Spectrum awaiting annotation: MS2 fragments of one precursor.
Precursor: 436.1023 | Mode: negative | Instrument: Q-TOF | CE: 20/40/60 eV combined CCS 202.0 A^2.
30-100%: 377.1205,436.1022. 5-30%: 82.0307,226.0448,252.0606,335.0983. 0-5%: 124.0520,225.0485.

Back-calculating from [M-H]-, 436.1023 + 1.0073 yields a neutral mass of 437.1096 Da.
244 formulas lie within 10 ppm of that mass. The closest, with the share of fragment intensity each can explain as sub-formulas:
C21H25Cl2N3OS +0.1 ppm, 100%
C22H22F3NOS2 +0.2 ppm, 100%
C24H20FNO4S -0.3 ppm, 100%
C20H19N7OS2 +0.7 ppm, 100%
C17H20N5O7P -1.0 ppm, 100%
Spectrum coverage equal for C20H19N7OS2 and C17H20N5O7P. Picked C20H19N7OS2, +0.7 ppm, RDBE 15.
Formulas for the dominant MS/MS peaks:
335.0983 C18H15N4OS-, loss of C2H3N3S
252.0606 C14H10N3S-, loss of C6H8N4OS
226.0448 C12H8N3S-, loss of C8H10N4OS
225.0485 C13H9N2S-, loss of C7H9N5OS
82.0307 C4H4NO-, loss of C16H14N6S2
Fragment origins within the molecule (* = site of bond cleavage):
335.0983 *C(=O)CN1CCN(c2ncnc3sc(-c4ccccc4)cc23)CC1
226.0448 *N(*)c1ncnc2sc(-c3ccccc3)cc12
The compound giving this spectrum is 2-(4-{6-phenylthieno[2,3-d]pyrimidin-4-yl}piperazin-1-yl)-N-(1,3,4-thiadiazol-2-yl)acetamide, C20H19N7OS2, SMILES c1(-c2cc3c(N4CCN(CC(=O)Nc5nncs5)CC4)ncnc3s2)ccccc1.
